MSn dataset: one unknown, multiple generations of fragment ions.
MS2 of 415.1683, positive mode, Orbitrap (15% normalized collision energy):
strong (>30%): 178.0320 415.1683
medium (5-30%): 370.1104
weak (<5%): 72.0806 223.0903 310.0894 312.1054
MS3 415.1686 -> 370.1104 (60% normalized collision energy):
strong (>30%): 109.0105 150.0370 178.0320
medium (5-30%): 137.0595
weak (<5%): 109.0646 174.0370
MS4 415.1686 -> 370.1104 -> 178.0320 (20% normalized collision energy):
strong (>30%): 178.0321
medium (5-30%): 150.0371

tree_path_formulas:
C22H27N2O4S+ -(C2H7N)-> C20H20NO4S+ -(C11H12O3)-> C9H8NOS+
What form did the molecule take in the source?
[M+H]+
What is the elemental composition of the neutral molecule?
C22H26N2O4S
Canonical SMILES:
COc1ccc(C2Sc3ccccc3N(CCN(C)C)C(=O)C2OC(C)=O)cc1
Common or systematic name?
diltiazem
